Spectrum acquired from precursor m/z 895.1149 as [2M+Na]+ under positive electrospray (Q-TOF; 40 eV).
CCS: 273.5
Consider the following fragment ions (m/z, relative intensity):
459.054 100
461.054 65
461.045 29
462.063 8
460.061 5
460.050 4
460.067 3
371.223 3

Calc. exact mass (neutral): 436.0634
Composition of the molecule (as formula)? C19H21BrN2O5
